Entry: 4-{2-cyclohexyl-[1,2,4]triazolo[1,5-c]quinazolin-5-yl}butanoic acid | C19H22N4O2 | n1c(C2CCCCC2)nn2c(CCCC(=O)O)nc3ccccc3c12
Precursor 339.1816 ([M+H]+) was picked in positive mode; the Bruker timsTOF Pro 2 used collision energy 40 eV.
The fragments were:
below 5%: 125.1078 239.0933 [C13H11N4O+] 185.0838 [C10H9N4+] 186.1028 169.0765 311.1879 [C18H23N4O+]
5-30%: 267.1609 [C16H19N4+] 321.1721 [C19H21N4O+] 279.1612 [C17H19N4+] 266.1537
above 30% of base peak: 243.1610 339.1825 [C19H23N4O2+] 293.1768 [C18H21N4+] 211.0982 [C12H11N4+]
CCS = 182.5
